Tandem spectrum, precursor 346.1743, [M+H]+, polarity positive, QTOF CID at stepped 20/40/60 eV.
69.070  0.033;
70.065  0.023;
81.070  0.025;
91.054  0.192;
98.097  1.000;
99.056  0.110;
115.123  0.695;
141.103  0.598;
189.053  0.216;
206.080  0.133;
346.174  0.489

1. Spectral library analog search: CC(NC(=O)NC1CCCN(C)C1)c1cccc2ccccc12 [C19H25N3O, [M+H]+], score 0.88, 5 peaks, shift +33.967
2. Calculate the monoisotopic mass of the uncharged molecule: 345.1664
3. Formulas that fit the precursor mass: C16H22F3N3O2 (+1.8 ppm), C14H27F3NO3P (-3.0 ppm), C21H25ClFN (+3.1 ppm), C9H19F4N9O (+6.2 ppm); 48 CHNOPSFCl formulas within 10 ppm
4. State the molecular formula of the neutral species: C16H22F3N3O2
5. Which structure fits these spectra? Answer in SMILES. N1CCC(NC(=O)NCc2ccccc2OCC(F)(F)F)CC1C
